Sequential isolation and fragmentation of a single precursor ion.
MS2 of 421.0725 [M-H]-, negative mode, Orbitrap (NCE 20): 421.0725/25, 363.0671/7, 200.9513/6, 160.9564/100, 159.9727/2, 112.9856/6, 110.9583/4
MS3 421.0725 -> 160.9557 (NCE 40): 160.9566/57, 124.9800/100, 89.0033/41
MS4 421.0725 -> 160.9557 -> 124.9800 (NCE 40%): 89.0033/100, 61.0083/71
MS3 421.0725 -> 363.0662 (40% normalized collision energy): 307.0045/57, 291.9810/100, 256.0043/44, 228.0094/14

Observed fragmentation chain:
C20H19Cl2N2O4- -(C14H16N2O3)-> C6H3Cl2O- -(ClH)-> C6H2ClO-
C20H19Cl2N2O4- -(C2H2O2)-> C18H17Cl2N2O2-
formula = C20H20Cl2N2O4
smiles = CN1C(=O)C(C)(C)COc2cc(NC(=O)COc3ccc(Cl)cc3Cl)ccc21
